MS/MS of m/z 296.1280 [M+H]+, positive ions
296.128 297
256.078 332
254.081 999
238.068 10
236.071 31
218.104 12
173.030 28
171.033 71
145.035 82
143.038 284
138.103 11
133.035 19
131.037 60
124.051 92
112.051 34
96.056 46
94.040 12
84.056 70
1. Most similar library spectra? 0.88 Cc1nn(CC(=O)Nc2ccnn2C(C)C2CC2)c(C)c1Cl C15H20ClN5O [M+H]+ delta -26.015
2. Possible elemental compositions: C18H17NO3 (-0.4 ppm), C13H18ClN5O (+2.5 ppm), C8H18FN7O2S (-6.6 ppm); 30 CHNOPSFCl formulas within 10 ppm
3. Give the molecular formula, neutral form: C13H18ClN5O
4. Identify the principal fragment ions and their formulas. 254.081 C10H13ClN5O+, 171.033 C7H8ClN2O+, 143.038 C6H8ClN2+, 131.037 C5H8ClN2+, 124.051 C5H6N3O+, 112.051 C4H6N3O+, 96.056 C4H6N3+, 84.056 C3H6N3+
5. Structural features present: amide; pyrazole; aryl chloride
6. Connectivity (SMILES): Cc1nn(CC(=O)Nc2ccnn2C(C)C)c(C)c1Cl
7. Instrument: Bruker timsTOF Pro 2
8. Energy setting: 20 eV
9. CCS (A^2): 168.0
